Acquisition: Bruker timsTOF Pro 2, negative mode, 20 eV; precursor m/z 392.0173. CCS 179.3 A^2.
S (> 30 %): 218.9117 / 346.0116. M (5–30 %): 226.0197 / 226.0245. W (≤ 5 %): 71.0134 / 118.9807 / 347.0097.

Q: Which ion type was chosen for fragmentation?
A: [M+HCOO]-
Q: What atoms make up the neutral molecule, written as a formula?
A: C13H18BrNO3S
Q: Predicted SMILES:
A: CC(C)CNC(=O)CCS(=O)(=O)c1cccc(Br)c1
